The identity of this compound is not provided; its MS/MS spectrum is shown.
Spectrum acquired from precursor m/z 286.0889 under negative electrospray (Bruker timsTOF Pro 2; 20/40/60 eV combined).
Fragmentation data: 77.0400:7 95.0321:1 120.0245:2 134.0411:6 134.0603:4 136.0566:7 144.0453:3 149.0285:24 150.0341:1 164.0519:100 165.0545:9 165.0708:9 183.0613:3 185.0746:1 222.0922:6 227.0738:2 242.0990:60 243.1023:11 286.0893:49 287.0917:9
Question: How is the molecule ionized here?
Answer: [M-H]-
Question: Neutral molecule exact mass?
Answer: 287.0958
Question: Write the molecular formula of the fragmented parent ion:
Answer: C16H13FNO3-
Question: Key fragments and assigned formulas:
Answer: 242.0990 C15H13FNO-, 164.0519 C9H7FNO-, 149.0285 C8H4FNO-
Question: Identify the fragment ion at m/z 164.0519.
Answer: C9H7FNO-
Question: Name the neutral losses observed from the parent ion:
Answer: CO2 (carbon dioxide) to 242.0990
Question: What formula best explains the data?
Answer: C16H14FNO3
Question: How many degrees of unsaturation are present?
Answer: 10
Question: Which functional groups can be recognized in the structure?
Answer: carboxylic acid, amide, benzene ring, aryl fluoride
Question: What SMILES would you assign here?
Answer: CN(Cc1ccc(F)cc1)C(=O)c1cccc(C(=O)O)c1
